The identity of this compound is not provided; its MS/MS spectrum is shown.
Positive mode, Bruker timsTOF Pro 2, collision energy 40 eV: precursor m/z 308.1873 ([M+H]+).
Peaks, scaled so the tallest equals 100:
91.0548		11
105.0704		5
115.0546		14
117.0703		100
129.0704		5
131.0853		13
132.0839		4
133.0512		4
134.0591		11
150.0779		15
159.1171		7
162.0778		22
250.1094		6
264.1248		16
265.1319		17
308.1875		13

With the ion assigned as [M+H]+, the free molecule has mass 308.1873 - 1.0073 = 307.1800.
Within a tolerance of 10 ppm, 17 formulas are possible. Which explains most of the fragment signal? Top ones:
C18H21N5 +1.1 ppm, 86%
C15H22FN5O -2.7 ppm, 83%
C17H25NO4 +5.4 ppm, 63%
C15H25N5S -9.9 ppm, 77%
In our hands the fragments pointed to C18H21N5: +1.1 ppm, RDBE 11.
Explaining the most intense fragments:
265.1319 C15H15N5+, loss of C3H7
264.1248 C15H14N5+, loss of C3H8
162.0778 C7H8N5+, loss of C11H14
150.0779 C6H8N5+, loss of C12H14
117.0703 C9H9+, loss of C9H13N5
Fragment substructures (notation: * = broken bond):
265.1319 *C1c2ccccc2CCN1c1ncnc2c1cnn2C
264.1248 *C1c2ccccc2CCN1c1ncnc2c1cnn2C
162.0778 *CN(*)c1ncnc2c1cnn2C
150.0779 *N(*)c1ncnc2c1cnn2C
Identity: 2-{1-methyl-1H-pyrazolo[3,4-d]pyrimidin-4-yl}-1-(propan-2-yl)-1,2,3,4-tetrahydroisoquinoline, C18H21N5, structure CC(C)C1c2ccccc2CCN1c1ncnc2c1cnn2C.
